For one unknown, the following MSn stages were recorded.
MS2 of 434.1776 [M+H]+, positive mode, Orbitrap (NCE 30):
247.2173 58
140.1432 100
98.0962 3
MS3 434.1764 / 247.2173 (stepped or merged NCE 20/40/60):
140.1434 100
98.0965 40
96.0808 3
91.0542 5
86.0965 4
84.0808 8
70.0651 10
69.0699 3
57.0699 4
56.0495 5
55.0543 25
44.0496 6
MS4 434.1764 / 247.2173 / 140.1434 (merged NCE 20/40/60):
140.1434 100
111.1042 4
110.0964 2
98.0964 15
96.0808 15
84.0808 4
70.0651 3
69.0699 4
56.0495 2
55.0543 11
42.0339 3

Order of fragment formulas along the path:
C23H30Cl2N3O+, minus C7H3Cl2NO gives C16H27N2+, minus C7H9N gives C9H18N+
{"formula": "C23H29Cl2N3O", "name": "NAcM-OPT", "smiles": "CCCCN1CCC(N(Cc2ccccc2)C(=O)Nc2ccc(Cl)c(Cl)c2)CC1"}
